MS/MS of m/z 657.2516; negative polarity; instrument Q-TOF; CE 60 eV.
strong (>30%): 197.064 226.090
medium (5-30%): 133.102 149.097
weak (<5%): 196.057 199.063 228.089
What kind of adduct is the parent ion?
[2M-H]-
Formula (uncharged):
C15H23NO5S
SMILES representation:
Cc1cc(C)c(S(=O)(=O)N(C)C(C)CO)c(C)c1CC(=O)O
